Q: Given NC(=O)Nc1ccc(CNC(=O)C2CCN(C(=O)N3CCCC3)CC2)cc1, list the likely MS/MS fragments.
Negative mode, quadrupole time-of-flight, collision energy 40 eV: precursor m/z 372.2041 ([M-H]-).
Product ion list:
80.052 6
110.061 4
110.067 5
153.068 4
181.134 5
224.140 100
224.146 19
